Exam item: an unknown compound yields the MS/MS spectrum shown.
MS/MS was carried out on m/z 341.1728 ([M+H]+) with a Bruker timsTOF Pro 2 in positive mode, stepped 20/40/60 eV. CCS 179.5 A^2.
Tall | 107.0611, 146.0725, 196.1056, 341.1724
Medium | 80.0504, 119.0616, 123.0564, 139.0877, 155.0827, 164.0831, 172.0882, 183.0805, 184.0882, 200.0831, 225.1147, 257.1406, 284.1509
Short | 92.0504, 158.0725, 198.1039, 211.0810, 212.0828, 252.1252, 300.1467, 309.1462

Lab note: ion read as [M+H]+, so M = 341.1728 - 1.0073 = 340.1655 Da.
49 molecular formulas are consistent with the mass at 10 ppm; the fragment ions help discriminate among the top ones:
C17H20N6O2 +2.2 ppm, 99%
C12H21ClN10 +4.7 ppm, 86%
C16H24N2O6 +6.1 ppm, 92%
best_formula=C17H20N6O2 ppm_error=+2.2 rdbe=11
Key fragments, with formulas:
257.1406 C14H17N4O+, loss of C3H4N2O
225.1147 C13H13N4+, loss of C4H8N2O2
184.0882 C11H10N3+, loss of C6H11N3O2
172.0882 C10H10N3+, loss of C7H11N3O2
164.0831 C8H10N3O+, loss of C9H11N3O
146.0725 C8H8N3+, loss of C9H13N3O2
139.0877 C7H11N2O+, loss of C10H10N4O
107.0611 C6H7N2+, loss of C11H14N4O2
80.0504 C5H6N+, loss of C12H15N5O2
Structural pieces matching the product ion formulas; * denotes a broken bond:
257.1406 *CN1CC(OC)CC1c1nc(-c2cccnc2)c[nH]1
225.1147 *CN1CC(*)CC1c1nc(-c2cccnc2)c[nH]1
172.0882 *CC(*)c1nc(-c2cccnc2)c[nH]1
146.0725 *c1nc(-c2cccnc2)c[nH]1
Formula C17H20N6O2 - structure COC1CC(c2nc(-c3cccnc3)c[nH]2)N(Cc2nonc2C)C1.
